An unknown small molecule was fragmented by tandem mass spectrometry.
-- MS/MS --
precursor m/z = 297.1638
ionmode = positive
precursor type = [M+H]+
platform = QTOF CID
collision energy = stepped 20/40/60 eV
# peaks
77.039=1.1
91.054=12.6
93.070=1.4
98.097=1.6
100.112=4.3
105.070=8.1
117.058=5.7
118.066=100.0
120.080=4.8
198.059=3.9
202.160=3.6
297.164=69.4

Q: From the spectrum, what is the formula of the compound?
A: C15H24N2O2S
Q: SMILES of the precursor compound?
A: c1(CNS(C)(=O)=O)ccccc1CN1CCC(C)CC1
